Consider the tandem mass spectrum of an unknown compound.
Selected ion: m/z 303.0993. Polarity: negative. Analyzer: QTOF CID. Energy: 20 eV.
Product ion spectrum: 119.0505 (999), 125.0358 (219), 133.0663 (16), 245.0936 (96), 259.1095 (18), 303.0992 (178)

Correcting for [M-H]-, the parent compound comes out at 303.0993 + 1.0073 = 304.1066 Da.
Mass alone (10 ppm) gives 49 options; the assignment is C15H16N2O5, error +2.2 ppm, RDBE 9.
Identify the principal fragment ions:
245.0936 C13H13N2O3-, loss of C2H2O2
125.0358 C5H5N2O2-, loss of C10H10O3
119.0505 C8H7O-, loss of C7H8N2O4
The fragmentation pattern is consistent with Cc1ocnc1C(=O)NC(C)c1ccc(OCC(=O)O)cc1, formula C15H16N2O5.
